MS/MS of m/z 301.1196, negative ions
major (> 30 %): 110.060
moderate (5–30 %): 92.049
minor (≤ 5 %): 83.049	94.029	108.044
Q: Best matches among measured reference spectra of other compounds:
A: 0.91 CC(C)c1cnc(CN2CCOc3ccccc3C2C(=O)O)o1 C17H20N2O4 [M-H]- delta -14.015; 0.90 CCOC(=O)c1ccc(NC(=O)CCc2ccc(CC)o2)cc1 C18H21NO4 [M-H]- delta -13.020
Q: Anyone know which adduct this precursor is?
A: [M-H]-
Q: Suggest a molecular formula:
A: C16H18N2O4
Q: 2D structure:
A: c12ccccc1C(C(=O)O)N(Cc1nc(C)c(C)o1)CCO2
Q: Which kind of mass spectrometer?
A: Bruker timsTOF Pro 2
Q: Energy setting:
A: 20/40/60 eV combined
Q: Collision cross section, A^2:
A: 195.7
